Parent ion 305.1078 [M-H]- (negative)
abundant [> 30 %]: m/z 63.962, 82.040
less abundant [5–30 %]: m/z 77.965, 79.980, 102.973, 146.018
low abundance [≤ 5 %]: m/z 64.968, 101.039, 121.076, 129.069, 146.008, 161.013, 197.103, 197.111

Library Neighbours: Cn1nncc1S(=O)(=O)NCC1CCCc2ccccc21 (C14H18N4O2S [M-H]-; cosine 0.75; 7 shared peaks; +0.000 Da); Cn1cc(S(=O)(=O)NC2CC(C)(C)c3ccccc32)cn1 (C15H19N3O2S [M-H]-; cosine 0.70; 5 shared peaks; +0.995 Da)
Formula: C14H18N4O2S
Fragments: 161.013 C3H5N4O2S-; 82.040 C3H4N3-; 79.980 H2NO2S-; 77.965 NO2S-; 63.962 O2S-
Name: rac-N-[(1R,3S)-2,2-dimethyl-3-phenylcyclopropyl]-1-methyl-1H-1,2,3-triazole-5-sulfonamide
Smiles: Cn1nncc1S(=O)(=O)NC1C(c2ccccc2)C1(C)C
Instrument: Bruker timsTOF Pro 2
Collision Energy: 60 eV
Ccs: 180.5
